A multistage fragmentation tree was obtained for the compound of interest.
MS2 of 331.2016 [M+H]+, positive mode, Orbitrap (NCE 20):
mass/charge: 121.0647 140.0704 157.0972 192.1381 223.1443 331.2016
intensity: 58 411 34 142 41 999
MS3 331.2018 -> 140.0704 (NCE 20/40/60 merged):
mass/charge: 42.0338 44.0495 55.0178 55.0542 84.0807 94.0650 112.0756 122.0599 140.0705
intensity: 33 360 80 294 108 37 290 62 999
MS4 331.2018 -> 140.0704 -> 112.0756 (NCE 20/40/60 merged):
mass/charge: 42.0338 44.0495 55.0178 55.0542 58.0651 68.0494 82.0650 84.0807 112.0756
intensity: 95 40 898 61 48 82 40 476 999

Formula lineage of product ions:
C19H27N2O3+ -(C12H17NO)-> C7H10NO2+ -(CO)-> C6H10NO+
What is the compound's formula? C19H26N2O3
Annotation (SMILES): COc1ccccc1CC1CCCN1C(=O)C1CCN(C)C(=O)C1
